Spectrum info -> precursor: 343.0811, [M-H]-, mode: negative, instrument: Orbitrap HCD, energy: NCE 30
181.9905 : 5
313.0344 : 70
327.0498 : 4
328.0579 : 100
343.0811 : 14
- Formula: C18H16O7
- Which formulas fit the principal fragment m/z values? 328.0579 C17H12O7-; 327.0498 C17H11O7-; 313.0344 C16H9O7-
- Which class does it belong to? Phenylpropanoids and polyketides > Flavonoids > O-methylated flavonoids
- Natural-product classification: Shikimates and Phenylpropanoids / Flavonoids
- Annotated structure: COc1ccc(-c2cc(=O)c3c(O)c(OC)c(O)cc3o2)cc1OC
- Name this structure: Eupatilin
- Taxonomic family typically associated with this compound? Asteraceae
